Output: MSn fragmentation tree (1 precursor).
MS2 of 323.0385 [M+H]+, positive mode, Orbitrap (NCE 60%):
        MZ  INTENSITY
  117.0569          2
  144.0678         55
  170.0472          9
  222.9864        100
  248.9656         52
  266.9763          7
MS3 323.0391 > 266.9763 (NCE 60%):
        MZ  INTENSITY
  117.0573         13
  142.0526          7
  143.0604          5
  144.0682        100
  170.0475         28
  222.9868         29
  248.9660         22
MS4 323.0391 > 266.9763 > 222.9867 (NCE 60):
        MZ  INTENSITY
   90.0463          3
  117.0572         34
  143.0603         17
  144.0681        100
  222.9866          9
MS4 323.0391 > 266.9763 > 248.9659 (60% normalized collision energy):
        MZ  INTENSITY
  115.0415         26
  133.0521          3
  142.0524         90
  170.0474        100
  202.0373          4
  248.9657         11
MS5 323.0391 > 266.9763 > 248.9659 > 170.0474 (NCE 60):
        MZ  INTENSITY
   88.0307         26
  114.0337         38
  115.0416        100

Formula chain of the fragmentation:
C14H16BrN2O2+ -(C4H8)-> C10H8BrN2O2+ -(CO2)-> C9H8BrN2+
C14H16BrN2O2+ -(C4H8)-> C10H8BrN2O2+ -(H2O)-> C10H6BrN2O+ -(Br)-> C10H6N2O+
{"formula": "C14H15BrN2O2", "smiles": "CC(C)(C)OC(=O)Nc1cnc2ccc(Br)cc2c1"}
